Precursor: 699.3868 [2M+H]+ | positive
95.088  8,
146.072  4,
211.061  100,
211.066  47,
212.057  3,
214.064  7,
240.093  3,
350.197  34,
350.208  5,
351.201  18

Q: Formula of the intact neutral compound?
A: C20H23N5O
Q: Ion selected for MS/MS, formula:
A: C40H47N10O2+
Q: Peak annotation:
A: 350.197 C20H24N5O+; 211.061 C11H7N4O+
Q: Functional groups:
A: amide, nitrile, benzene ring, pyrrolidine, pyrazole
Q: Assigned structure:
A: C1CCCC1C1CCCN1C(=O)c1ccc(-n2ncc(C#N)c2N)cc1
Q: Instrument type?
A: Bruker timsTOF Pro 2
Q: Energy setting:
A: 60 eV
Q: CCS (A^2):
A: 279.6
